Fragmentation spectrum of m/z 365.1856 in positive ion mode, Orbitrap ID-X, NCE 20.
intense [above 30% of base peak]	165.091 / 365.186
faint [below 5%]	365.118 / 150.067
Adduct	[M+H]+
Neutral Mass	364.1787
Formula	C22H24N2O3
Rdbe	12
Groups	methoxy, benzene ring, pyrimidine
Smiles	COc1ccc(CCn2c(C)nc(=O)c(-c3ccccc3)c2C)cc1OC
